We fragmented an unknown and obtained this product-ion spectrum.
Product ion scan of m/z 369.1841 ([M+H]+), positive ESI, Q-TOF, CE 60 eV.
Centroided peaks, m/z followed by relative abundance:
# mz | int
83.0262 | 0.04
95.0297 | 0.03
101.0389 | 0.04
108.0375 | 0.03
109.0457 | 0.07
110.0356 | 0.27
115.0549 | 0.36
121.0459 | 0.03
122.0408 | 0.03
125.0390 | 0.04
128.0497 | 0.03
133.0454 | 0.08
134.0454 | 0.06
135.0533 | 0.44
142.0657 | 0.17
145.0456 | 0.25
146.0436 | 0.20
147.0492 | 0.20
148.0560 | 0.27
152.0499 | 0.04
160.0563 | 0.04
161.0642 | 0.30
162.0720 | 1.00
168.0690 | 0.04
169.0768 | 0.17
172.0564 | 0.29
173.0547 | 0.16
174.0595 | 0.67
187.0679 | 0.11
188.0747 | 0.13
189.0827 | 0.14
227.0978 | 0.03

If [M+H]+ is correct, the neutral compound is 369.1841 - 1.0073 = 368.1768 Da.
64 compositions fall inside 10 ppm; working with C19H21FN6O (+2.0 ppm; RDBE 12).
Identify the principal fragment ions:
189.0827 C11H10FN2+, loss of C8H12N4O
188.0747 C11H9FN2+, loss of C8H13N4O
174.0595 C10H7FN2+, loss of C9H15N4O
172.0564 C11H7FN+, loss of C8H15N5O
110.0356 C4H4N3O+, loss of C15H18FN3
Substructures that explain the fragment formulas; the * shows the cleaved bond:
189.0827 *Cc1cnn(-c2ccc(F)cc2)c1C*
188.0747 *Cc1cnn(-c2ccc(F)cc2)c1C*
110.0356 *C(=O)c1ncn(C)n1
Formula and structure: C19H21FN6O; Cn1cnc(C(=O)N2Cc3cnn(-c4ccc(F)cc4)c3CC(C)(C)C2)n1
